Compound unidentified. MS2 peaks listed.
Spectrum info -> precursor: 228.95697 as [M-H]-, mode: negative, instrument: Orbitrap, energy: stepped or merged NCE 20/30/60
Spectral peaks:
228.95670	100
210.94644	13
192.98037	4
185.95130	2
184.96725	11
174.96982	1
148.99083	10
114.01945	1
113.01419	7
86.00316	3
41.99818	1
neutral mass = 229.9650
precursor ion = C8H3Cl2N2O2-
fragments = 210.94644 C8HCl2N2O-; 192.98037 C8H2ClN2O2-; 184.96725 C7H3Cl2N2-; 148.99083 C7H2ClN2-; 113.01419 C7HN2-
neutral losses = H2O (water) to 210.94644; ClH (hydrogen chloride) to 192.98037
formula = C8H4Cl2N2O2
rdbe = 7
class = Organoheterocyclic compounds > Indoles and derivatives > Hydroxyindoles
groups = phenol, benzene ring, indole, aryl chloride
smiles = O=Nc1c(O)[nH]c2c(Cl)c(Cl)ccc12
